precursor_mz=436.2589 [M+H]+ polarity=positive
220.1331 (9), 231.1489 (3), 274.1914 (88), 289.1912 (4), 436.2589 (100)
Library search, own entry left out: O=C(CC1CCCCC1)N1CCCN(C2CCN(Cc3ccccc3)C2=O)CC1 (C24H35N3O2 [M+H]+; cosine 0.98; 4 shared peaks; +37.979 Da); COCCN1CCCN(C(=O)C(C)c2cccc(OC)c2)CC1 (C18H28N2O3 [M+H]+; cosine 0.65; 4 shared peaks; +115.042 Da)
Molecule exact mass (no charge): 435.2522
Formula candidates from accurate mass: C18H34F5N3O3 (-0.9 ppm), C26H33N3O3 (-1.3 ppm), C20H39Cl2N5O (-3.5 ppm), C20H38ClN3O5 (+3.7 ppm), C15H36ClF2N7O3 (-4.6 ppm); 33 CHNOPSFCl formulas within 5 ppm
Top-ranked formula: C26H33N3O3
Name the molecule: 1-BENZYL-3-{4-[3-(2-METHOXYPHENYL)PROPANOYL]-1,4-DIAZEPAN-1-YL}PYRROLIDIN-2-ONE
Tentative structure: COc1ccccc1CCC(=O)N1CCCN(C2CCN(Cc3ccccc3)C2=O)CC1
MS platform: Orbitrap ID-X
Which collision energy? 20% (normalized)
